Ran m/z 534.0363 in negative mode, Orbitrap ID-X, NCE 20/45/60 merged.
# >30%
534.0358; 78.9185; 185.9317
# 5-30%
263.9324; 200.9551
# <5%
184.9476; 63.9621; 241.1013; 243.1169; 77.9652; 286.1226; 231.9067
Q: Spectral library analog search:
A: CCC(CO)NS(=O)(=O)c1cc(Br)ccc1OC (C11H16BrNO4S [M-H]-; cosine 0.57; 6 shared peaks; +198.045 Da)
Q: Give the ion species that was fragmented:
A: [M-H]-
Q: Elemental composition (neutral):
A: C27H22BrNO4S
Q: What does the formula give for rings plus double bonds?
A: 17
Q: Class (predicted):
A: Cinnamic acids and derivatives
Q: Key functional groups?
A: amide, methoxy, sulfonamide, benzene ring, aryl bromide
Q: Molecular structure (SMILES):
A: COc1ccc(Br)cc1S(=O)(=O)NC(=O)C=Cc1ccccc1Cc1ccc2ccccc2c1
